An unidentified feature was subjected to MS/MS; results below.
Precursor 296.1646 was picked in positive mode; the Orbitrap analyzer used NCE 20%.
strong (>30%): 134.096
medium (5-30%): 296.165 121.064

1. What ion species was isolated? [M+H-H2O]+
2. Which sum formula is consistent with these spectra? C19H23NO3
3. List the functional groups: amide; alcohol; methoxy; benzene ring
4. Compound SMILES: COc1ccc(CCC(=O)NCC(C)(O)c2ccccc2)cc1
